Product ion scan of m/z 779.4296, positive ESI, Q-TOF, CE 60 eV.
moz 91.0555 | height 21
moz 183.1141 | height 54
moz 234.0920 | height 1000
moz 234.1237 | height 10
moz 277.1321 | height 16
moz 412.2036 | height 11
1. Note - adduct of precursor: [2M+H]+
2. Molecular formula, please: C24H27N3O2
3. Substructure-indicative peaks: 91.0555 = benzyl/tropylium
4. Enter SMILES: N1(C(C)=O)CCN(C(=O)c2cn(Cc3ccccc3)c3ccccc23)C(C)(C)C1
